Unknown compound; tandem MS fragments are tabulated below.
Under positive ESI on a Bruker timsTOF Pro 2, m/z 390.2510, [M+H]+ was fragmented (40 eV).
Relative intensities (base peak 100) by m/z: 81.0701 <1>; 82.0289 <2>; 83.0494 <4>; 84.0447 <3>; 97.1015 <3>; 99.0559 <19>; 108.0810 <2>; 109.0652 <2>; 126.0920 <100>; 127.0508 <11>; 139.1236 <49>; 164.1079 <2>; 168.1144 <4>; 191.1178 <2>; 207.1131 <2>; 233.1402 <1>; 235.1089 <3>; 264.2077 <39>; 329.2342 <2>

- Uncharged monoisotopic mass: 389.2427
- formula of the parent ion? C20H32N5O3+
- List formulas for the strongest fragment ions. 264.2077 C15H26N3O+; 139.1236 C8H15N2+; 126.0920 C7H12NO+
- Which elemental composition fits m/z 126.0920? C7H12NO+
- Precursor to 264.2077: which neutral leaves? C5H6N2O2
- What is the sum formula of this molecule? C20H31N5O3
- How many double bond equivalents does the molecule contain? 8
- Which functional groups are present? amide; urea; piperidine
- Structural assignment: NC(=O)NC1(C(=O)N2CCCC(Cc3nc(C4CCCCCC4)no3)C2)CC1
